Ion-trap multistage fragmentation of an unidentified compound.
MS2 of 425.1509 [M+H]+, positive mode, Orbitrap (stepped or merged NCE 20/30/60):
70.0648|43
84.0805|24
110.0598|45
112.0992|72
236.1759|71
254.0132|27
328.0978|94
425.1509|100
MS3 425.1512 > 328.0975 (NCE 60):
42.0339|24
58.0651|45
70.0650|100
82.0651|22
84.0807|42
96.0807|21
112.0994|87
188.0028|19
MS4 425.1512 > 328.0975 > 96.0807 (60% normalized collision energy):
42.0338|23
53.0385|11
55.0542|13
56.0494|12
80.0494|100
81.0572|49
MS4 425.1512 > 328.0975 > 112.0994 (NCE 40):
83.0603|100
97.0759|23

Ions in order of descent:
C20H27Cl2N4O2+ -(C5H7NO)-> C15H20Cl2N3O+ -(C9H10Cl2N2O)-> C6H10N+
C20H27Cl2N4O2+ -(C5H7NO)-> C15H20Cl2N3O+ -(C9H8Cl2NO)-> C6H12N2+
State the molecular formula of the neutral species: C20H26Cl2N4O2
SMILES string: Cc1nc(CN2CCCN(C(C)C(=O)Nc3cccc(Cl)c3Cl)CC2)oc1C
